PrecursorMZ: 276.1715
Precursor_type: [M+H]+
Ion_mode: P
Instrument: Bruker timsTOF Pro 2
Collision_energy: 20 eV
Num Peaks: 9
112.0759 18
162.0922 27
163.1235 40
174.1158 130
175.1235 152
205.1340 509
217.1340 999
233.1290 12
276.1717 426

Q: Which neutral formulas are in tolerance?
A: C15H21N3O2 (+3.1 ppm), C10H22ClN7 (+6.2 ppm), C12H25N3O2S (-9.2 ppm); 9 CHNOPSFCl formulas within 10 ppm
Q: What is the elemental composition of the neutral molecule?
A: C15H21N3O2
Q: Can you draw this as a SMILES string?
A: CC(=O)NCc1ccccc1N1CCN(C(C)=O)CC1
Q: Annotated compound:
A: N-{[2-(4-acetylpiperazin-1-yl)phenyl]methyl}acetamide
